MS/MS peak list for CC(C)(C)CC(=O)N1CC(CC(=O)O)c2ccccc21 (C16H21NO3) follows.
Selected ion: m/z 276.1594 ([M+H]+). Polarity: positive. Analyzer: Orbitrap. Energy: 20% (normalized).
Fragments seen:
M [5-30%] | 276.1598 [C16H22NO3+] / 160.0758 [C10H10NO+] / 118.0652 [C8H8N+] / 99.0805 [C6H11O+] / 71.0856 [C5H11+] / 57.0700 [C4H9+]
S [>30%] | 178.0864 [C10H12NO2+]
